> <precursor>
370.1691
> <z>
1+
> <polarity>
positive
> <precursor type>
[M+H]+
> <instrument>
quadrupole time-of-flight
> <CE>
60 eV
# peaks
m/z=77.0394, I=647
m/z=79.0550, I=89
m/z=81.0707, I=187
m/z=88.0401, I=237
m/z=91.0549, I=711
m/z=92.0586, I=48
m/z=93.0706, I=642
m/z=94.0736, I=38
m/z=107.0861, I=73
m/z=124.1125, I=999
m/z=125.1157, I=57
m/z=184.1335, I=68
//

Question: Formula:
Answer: C18H27NO5S
Question: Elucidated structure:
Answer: COC(=O)C1CC2CCCCC2N1C(=O)C1CC12CCS(=O)(=O)CC2
